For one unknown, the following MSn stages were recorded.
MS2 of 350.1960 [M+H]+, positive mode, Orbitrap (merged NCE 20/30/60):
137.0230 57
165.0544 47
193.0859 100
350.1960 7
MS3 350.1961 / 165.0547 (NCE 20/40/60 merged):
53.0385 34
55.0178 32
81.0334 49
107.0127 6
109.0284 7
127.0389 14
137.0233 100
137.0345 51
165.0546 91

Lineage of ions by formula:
C19H28NO5+, minus C10H19NO2 gives C9H9O3+
- Composition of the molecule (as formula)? C19H27NO5
- Substance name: ethyl 1-(3,4-diethoxybenzoyl)-3-piperidinecarboxylate
- Annotation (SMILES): c1(OCC)cc(C(=O)N2CCCC(C(=O)OCC)C2)ccc1OCC
